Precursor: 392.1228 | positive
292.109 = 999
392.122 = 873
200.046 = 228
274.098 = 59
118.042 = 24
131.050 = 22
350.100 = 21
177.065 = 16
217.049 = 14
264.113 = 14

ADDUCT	[M+H]+
CANDIDATE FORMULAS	C17H21F3NO4P (-1.3 ppm), C11H18ClF4N7O2 (+2.2 ppm), C19H16F3N3O3 (+2.9 ppm); 140 CHNOPSFCl formulas within 10 ppm
FORMULA	C19H16F3N3O3
PRECURSOR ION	C19H17F3N3O3+
SMILES	c1cc(COCC(F)(F)F)ccc1C(=O)Nc1ccc(-c2nnco2)cc1C
NAME	N-[2-methyl-4-(1,3,4-oxadiazol-2-yl)phenyl]-4-[(2,2,2-trifluoroethoxy)methyl]benzamide
INSTRUMENT	Bruker timsTOF Pro 2
COLLISION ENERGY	20 eV
CCS	201.5
